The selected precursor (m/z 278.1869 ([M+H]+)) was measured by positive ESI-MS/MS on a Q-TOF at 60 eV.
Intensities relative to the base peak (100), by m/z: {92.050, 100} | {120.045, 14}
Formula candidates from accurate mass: C15H23N3O2 (+2.2 ppm), C14H28ClNO2 (-4.4 ppm), C10H24ClN7 (+5.2 ppm); 7 CHNOPSFCl formulas within 10 ppm. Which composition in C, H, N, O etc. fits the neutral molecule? C15H23N3O2. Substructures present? amide, primary amine, pyridine, piperidine. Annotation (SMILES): Cc1ncccc1C(=O)N1CCC(OCCCN)CC1.
